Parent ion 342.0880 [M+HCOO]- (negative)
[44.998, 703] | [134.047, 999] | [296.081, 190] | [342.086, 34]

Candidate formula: C11H15N5O3S. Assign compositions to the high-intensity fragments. 134.047 C5H4N5-. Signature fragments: 134.047 = deprotonated adenine. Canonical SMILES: CSCC1OC(n2cnc3c(N)ncnc32)C(O)C1O. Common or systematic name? 2-(6-aminopurin-9-yl)-5-(methylsulfanylmethyl)oxolane-3,4-diol. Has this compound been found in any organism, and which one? Homo sapiens, Ephedra distachya and 1 more. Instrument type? Orbitrap ID-X. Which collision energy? NCE 15.
